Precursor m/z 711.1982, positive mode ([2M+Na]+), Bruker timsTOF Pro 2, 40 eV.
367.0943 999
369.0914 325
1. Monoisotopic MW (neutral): 344.1040
2. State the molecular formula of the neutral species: C17H17ClN4O2
